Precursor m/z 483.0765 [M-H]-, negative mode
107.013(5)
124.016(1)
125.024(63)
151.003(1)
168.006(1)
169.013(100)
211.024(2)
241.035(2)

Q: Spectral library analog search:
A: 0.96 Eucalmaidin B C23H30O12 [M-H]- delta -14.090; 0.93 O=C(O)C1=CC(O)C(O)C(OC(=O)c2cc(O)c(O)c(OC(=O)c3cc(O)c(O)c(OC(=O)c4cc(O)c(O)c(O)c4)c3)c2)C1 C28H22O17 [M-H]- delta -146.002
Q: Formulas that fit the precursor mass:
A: C17H26ClN2O8PS (+0.4 ppm), C20H20O14 (-3.2 ppm), C20H11F3N8O4 (-3.6 ppm); 244 CHNOPSFCl formulas within 5 ppm
Q: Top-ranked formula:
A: C20H20O14
Q: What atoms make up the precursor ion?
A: C20H19O14-
Q: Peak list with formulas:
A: 169.013 C7H5O5-; 125.024 C6H5O3-; 107.013 C6H3O2-
Q: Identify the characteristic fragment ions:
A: 169.013 = gallate
Q: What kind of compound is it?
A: Benzenoids / Benzene and substituted derivatives
Q: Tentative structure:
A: O=C(OCC1OC(O)C(O)(COC(=O)c2cc(O)c(O)c(O)c2)C1O)c1cc(O)c(O)c(O)c1
Q: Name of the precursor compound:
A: Hamamelitannin
Q: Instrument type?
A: Orbitrap ID-X
Q: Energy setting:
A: 60% (normalized)
